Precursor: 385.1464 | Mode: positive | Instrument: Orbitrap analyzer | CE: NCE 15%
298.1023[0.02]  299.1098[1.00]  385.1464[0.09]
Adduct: [M+H]+
Candidate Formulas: C14H25F5O4S (-0.6 ppm), C22H24O4S (-1.1 ppm), C15H27ClFN2O4P (+2.7 ppm); 64 CHNOPSFCl formulas within 5 ppm
Formula: C22H24O4S
Precursor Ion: C22H25O4S+
Class: Linear 1,3-diarylpropanoids / Chalcones and dihydrochalcones
Smiles: c1cc(SC)ccc1C(=O)C=Cc1cc(C)c(OC(C)(C)C(=O)O)c(C)c1
Name: Elafibranor
